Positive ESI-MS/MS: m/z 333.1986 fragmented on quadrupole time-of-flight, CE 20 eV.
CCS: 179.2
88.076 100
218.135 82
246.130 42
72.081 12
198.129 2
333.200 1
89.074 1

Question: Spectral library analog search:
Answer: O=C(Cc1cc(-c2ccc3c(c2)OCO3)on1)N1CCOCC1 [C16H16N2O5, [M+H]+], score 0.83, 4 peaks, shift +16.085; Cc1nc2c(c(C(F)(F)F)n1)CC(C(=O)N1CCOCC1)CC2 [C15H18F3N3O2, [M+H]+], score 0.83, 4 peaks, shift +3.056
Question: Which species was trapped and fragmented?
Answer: [M+H]+
Question: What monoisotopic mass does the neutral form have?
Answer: 332.1911
Question: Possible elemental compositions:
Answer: C16H26F2N2O3 (+0.5 ppm), C16H26F6 (-7.7 ppm), C12H22F2N8O (+8.6 ppm), C14H28N4O3S (+9.4 ppm); 27 CHNOPSFCl formulas within 10 ppm
Question: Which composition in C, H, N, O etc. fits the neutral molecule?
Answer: C16H26F2N2O3
Question: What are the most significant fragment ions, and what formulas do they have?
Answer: 246.130 C12H18F2NO2+, 218.135 C11H18F2NO+, 88.076 C4H10NO+
Question: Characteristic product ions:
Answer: 72.081 = valine immonium
Question: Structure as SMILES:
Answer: CC(C)C(NC(=O)C1CCC(F)(F)CC1)C(=O)N1CCOCC1
